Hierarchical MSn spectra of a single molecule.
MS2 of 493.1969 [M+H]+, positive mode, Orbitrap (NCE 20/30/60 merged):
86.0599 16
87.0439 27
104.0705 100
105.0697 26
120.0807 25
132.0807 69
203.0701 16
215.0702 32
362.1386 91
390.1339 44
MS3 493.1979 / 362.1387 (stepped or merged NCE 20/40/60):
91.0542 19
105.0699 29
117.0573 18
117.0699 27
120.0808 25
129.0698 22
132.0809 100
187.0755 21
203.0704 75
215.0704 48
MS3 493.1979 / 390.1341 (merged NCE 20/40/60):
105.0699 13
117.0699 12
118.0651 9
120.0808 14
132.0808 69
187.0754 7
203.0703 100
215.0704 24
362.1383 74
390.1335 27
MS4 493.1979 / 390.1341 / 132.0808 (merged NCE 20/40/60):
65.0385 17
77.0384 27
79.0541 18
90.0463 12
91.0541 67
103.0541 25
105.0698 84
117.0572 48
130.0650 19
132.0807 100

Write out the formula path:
C27H29N2O7+, minus C5H9NO3 gives C22H20NO4+
C27H29N2O7+, minus C4H9NO2 gives C23H20NO5+, minus C14H10O5 gives C9H10N+
1. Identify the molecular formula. C27H28N2O7
2. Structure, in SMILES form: O=C(O)CCCNC(=O)C(Cc1ccccc1)NC(=O)COc1ccc2c3c(c(=O)oc2c1)CCC3
